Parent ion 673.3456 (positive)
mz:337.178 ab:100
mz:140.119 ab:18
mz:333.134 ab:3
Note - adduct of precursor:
[2M+H]+
Neutral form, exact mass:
336.1699
What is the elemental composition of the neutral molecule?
C18H20N6O
Top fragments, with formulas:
337.178 C18H21N6O+; 140.119 C7H14N3+
Resolved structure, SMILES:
Cc1cc(CC(C)NC(=O)Nc2ccc(-c3ccccc3)nn2)n[nH]1
Identified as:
3-[1-(5-methyl-1H-pyrazol-3-yl)propan-2-yl]-1-(6-phenylpyridazin-3-yl)urea
Instrument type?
Bruker timsTOF Pro 2
CE:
20 eV
CCS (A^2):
243.6
